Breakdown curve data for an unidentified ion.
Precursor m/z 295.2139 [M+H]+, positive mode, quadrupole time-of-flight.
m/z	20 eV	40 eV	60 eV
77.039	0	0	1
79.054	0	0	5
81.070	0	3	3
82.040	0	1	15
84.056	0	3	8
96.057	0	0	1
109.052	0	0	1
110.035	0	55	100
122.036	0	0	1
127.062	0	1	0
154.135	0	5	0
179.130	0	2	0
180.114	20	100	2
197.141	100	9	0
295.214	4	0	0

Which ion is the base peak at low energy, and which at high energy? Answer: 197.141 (C9H17N4O+) and 110.035 (C4H4N3O+), respectively.
Fragments	197.141 C9H17N4O+; 180.114 C9H14N3O+; 110.035 C4H4N3O+; 82.040 C3H4N3+
Formula	C15H26N4O2
Smiles	CC(C)CCn1ccc(NC(=O)NC2(C)CCOCC2)n1
